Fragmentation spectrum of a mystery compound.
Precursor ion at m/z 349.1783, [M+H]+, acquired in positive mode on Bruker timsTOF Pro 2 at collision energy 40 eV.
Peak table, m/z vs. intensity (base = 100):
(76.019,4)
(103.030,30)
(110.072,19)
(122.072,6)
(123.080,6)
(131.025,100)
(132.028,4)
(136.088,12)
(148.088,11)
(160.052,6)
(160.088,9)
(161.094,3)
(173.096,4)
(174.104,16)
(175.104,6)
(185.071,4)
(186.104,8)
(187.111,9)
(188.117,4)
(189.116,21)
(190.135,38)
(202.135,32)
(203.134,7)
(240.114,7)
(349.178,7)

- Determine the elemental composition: C19H20N6O
- Canonical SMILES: N#Cc1ccncc1C(=O)N1CC(c2nc(C3CC3)n[nH]2)C(C2CC2)C1
- Compound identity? 3-[(3R,4R)-3-cyclopropyl-4-(3-cyclopropyl-1H-1,2,4-triazol-5-yl)pyrrolidine-1-carbonyl]pyridine-4-carbonitrile
